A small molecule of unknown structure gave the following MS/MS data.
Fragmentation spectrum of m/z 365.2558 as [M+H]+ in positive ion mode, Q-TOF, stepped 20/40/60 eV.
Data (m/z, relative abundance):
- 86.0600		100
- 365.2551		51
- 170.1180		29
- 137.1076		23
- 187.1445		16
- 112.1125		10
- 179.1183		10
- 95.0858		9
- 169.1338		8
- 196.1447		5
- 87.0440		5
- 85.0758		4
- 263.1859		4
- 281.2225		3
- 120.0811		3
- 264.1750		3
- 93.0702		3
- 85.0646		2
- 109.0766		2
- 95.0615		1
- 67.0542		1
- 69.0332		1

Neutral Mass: 364.2474
Precursor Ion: C19H33N4O3+
Fragments: 187.1445 C9H19N2O2+, 179.1183 C10H15N2O+, 170.1180 C9H16NO2+, 169.1338 C9H17N2O+, 137.1076 C8H13N2+, 112.1125 C7H14N+, 95.0858 C7H11+, 86.0600 C4H8NO+
Formula: C19H32N4O3
Rdbe: 6
Groups: amide
Smiles: Cc1nc(C2(NC(=O)CCCNC(=O)C(C)(C)C)CCCCCC2)no1
